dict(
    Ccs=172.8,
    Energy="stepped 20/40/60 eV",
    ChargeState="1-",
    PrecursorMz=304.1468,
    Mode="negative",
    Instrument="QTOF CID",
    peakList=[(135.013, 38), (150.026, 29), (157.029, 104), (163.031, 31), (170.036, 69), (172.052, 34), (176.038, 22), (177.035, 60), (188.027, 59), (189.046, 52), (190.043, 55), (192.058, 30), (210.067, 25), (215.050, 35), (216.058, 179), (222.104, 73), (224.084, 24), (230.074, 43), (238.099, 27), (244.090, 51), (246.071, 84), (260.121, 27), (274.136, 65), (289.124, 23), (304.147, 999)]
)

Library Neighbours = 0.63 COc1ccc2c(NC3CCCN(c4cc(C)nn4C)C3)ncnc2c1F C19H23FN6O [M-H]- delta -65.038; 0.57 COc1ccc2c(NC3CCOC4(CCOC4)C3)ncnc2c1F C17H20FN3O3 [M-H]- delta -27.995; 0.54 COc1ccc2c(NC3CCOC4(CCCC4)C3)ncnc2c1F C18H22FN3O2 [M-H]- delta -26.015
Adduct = [M-H]-
Formula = C16H20FN3O2
Neutral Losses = CH2O (formaldehyde) to 274.136
Groups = methoxy, benzene ring, pyrimidine, aryl fluoride
Smiles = CCCC1(Nc2ncnc3c(F)c(OC)ccc23)CCOC1
